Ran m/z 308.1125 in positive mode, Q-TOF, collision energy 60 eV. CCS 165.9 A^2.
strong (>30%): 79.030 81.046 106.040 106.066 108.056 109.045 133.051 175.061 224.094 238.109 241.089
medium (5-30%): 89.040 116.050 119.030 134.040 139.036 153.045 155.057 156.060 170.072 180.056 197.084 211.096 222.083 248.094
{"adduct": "[M+H]+", "fragments": "238.109 C13H12N5+, 133.051 C6H5N4+, 106.066 C7H8N+", "formula": "C14H12F3N5", "groups": "aniline nitrogen; benzene ring; imidazole; pyrimidine; trifluoromethyl", "smiles": "Cn1cnc2c(Nc3cccc(CC(F)(F)F)c3)ncnc21"}
